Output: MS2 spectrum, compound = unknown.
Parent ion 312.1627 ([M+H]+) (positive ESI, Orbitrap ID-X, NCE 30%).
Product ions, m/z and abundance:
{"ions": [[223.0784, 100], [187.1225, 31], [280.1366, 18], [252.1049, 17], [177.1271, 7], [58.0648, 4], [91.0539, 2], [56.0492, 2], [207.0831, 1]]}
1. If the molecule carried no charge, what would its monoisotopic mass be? 311.1555
2. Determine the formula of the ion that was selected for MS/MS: C16H26NO3S+
3. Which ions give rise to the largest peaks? 280.1366 C15H22NO2S+; 252.1049 C13H18NO2S+; 223.0784 C12H15O2S+; 58.0648 C3H8N+
4. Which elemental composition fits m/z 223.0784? C12H15O2S+
5. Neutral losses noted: CH4O (methanol) to 280.1366
6. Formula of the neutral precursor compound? C16H25NO3S
7. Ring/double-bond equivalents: 5
8. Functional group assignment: methoxy, sulfonamide, benzene ring
9. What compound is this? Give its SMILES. COCCCNS(=O)(=O)c1ccc(C2CCCCC2)cc1
